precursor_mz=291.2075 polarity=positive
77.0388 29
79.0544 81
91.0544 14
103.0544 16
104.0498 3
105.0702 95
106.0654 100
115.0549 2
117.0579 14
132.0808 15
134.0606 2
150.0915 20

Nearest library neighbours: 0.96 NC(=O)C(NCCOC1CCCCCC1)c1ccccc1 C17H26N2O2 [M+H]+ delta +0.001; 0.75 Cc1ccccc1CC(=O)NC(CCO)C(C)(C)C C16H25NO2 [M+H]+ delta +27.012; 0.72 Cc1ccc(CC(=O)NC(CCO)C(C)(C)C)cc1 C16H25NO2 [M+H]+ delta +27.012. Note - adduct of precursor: [M+H]+. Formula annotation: C17H26N2O2. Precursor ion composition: C17H27N2O2+. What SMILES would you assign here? CC1CCCCC1OCCNC(C(N)=O)c1ccccc1. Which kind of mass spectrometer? Bruker timsTOF Pro 2. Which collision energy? 60 eV. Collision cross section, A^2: 173.7.
